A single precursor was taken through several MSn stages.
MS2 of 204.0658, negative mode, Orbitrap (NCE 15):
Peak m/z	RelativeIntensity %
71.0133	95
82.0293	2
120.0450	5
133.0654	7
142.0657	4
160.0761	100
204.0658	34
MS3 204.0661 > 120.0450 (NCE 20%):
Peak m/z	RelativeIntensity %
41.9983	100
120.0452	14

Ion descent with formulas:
C11H10NO3- -(C4H4O2)-> C7H6NO-
ADDUCT	[M-H]-
FORMULA	C11H11NO3
SMILES	O=C(O)C1CCN1C(=O)c1ccccc1
